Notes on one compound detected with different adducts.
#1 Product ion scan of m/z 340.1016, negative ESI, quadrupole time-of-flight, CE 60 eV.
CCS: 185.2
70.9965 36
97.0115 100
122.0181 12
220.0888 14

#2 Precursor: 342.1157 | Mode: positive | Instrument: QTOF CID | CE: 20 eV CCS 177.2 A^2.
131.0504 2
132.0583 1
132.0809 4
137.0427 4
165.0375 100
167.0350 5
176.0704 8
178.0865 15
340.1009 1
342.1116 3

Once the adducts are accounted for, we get 341.1089 from 340.1016 as [M-H]-, 341.1084 from 342.1157 as [M+H]+.
formula: C19H19NO3S
fragments: from the [M-H]- precursor, 122.0181 C7H6S-; 97.0115 C5H5S-
smiles: C(=O)(O)C1Cc2ccccc2CN1C(=O)C1CC1c1sccc1C
